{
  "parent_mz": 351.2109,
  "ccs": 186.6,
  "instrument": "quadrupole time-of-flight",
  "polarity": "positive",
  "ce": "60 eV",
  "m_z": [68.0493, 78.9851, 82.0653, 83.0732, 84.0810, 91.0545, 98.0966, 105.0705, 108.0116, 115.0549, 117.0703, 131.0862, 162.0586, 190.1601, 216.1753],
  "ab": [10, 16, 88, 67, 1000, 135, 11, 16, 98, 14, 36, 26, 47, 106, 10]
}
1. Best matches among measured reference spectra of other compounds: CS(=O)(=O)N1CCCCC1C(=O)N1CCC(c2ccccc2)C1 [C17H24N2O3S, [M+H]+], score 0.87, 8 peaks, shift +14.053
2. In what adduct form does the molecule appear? [M+H]+
3. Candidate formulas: C17H24F2N6 (+1.6 ppm), C19H30N2O2S (+2.4 ppm), C14H31ClN6S (+4.8 ppm), C11H26F4N6O2 (-4.9 ppm), C9H25F3N8O3 (+9.9 ppm); 34 CHNOPSFCl formulas within 10 ppm
4. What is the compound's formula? C19H30N2O2S
5. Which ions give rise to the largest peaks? 190.1601 C13H20N+; 162.0586 C6H12NO2S+; 117.0703 C9H9+; 108.0116 C2H6NO2S+; 91.0545 C7H7+; 84.0810 C5H10N+; 83.0732 C5H9N+; 82.0653 C5H8N+
6. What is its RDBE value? 6
7. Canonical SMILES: N1(S(C)(=O)=O)CCC(N2CCC(CCc3ccccc3)CC2)CC1
